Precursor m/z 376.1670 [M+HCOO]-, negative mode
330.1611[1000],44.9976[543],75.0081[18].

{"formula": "C21H21N3O", "name": "N-([2,4'-bipyridin]-3-ylmethyl)-4-propylbenzamide", "smiles": "CCCc1ccc(C(=O)NCc2cccnc2-c2ccncc2)cc1", "instrument": "Orbitrap ID-X", "collision_energy": "NCE 15"}
